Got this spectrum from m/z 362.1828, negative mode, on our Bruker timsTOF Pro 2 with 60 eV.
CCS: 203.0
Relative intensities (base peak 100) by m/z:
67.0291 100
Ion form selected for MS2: [M+HCOO]-. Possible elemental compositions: C16H31NOS2 (-0.3 ppm), C16H23N5O2 (-1.8 ppm), C8H25ClFN9O (-2.7 ppm), C16H28FNO2S (+6.7 ppm); 14 CHNOPSFCl formulas within 10 ppm. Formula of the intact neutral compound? C16H23N5O2. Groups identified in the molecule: amide; imidazole. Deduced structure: CCc1noc(CCCC(=O)NC2CCCC2n2ccnc2)n1. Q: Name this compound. rac-4-(3-ethyl-1,2,4-oxadiazol-5-yl)-N-[(1R,2S)-2-(1H-imidazol-1-yl)cyclopentyl]butanamide.
